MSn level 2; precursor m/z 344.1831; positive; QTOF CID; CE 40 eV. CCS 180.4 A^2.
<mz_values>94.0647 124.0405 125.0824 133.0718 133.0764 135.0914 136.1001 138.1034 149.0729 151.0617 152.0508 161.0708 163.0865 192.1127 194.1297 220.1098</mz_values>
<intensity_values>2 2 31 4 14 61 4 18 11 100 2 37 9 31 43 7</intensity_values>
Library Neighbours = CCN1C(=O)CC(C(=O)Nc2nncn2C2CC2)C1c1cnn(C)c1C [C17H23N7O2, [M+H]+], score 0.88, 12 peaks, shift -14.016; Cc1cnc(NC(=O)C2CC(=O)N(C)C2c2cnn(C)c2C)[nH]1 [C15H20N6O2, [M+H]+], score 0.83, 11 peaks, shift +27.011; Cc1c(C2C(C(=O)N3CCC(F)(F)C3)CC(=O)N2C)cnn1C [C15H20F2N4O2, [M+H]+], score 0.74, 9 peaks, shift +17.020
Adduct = [M+H]+
Neutral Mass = 343.1757
Candidate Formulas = C16H21N7O2 (+0.4 ppm), C11H24F3N7S (-2.3 ppm), C10H27Cl2N9 (-2.4 ppm), C13H27F2N3O3S (+5.0 ppm), C13H25N7O2S (-9.4 ppm); 39 CHNOPSFCl formulas within 10 ppm
Formula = C16H21N7O2
Precursor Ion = C16H22N7O2+
Fragments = 194.1297 C10H16N3O+; 192.1127 C10H14N3O+; 161.0708 C9H9N2O+; 151.0617 C6H7N4O+; 138.1034 C7H12N3+; 135.0914 C8H11N2+; 133.0764 C8H9N2+; 125.0824 C5H9N4+
Smiles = c1(NC(=O)C2CC(=O)N(C)C2c2cnn(C)c2C)nncn1C1CC1
